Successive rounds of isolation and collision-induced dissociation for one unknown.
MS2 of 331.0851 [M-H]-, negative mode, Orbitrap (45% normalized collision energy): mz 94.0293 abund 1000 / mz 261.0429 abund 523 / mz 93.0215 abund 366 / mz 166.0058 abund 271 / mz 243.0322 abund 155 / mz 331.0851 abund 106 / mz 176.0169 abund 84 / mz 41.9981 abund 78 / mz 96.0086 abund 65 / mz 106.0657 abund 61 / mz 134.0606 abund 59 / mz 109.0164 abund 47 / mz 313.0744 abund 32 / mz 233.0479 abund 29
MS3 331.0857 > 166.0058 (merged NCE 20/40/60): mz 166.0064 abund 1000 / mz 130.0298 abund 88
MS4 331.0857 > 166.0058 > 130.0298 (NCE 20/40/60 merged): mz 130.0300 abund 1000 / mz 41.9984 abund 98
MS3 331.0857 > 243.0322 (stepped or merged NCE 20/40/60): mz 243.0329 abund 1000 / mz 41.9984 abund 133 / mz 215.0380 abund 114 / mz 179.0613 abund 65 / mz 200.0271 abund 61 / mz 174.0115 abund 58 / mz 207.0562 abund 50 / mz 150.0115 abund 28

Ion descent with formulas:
C17H16ClN2O3- -(C9H11NO2)-> C8H5ClNO- -(ClH)-> C8H4NO-
C17H16ClN2O3- -(C4H8O2)-> C13H8ClN2O-
1. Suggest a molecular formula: C17H17ClN2O3
2. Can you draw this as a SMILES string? Cc1ccc(Cl)cc1NC(=O)c1ccnc(OC2CCOC2)c1
3. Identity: N-(5-chloro-2-methylphenyl)-2-(oxolan-3-yloxy)pyridine-4-carboxamide
